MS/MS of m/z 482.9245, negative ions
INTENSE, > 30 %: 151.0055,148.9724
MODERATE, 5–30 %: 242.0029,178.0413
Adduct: [M-H]-
Neutral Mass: 483.9318
Formula: C18H14BrClN2O3S2
Groups: sulfone, aniline nitrogen, thioether, benzene ring, aryl chloride, aryl bromide
Smiles: O=C(N=C1SC2CS(=O)(=O)CC2N1c1ccc(Cl)cc1)c1ccc(Br)cc1
Instrument: Orbitrap ID-X
Collision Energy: 20% (normalized)
